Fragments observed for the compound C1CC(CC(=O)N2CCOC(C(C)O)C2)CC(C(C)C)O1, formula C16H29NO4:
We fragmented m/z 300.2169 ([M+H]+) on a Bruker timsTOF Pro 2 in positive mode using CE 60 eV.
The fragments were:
65.038[0.05] "C5H5+",67.054[0.18] "C5H7+",69.070[0.07] "C5H9+",70.028[0.04] "C3H4NO+",
71.049[0.04] "C4H7O+",77.038[0.14] "C6H5+",79.054[0.29] "C6H7+",81.070[0.41] "C6H9+",
85.052[0.07] "C4H7NO+",86.060[0.11] "C4H8NO+",91.054[1.00] "C7H7+",93.069[0.07] "C7H9+",
95.049[0.04] "C6H7O+",95.075[0.03] "C6H9N+",95.086[0.10] "C7H11+",105.071[0.13] "C8H9+",
107.084[0.10],109.103[0.10] "C8H13+",114.092[0.11] "C6H12NO+",121.065[0.12] "C8H9O+"
CCS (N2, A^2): 174.9
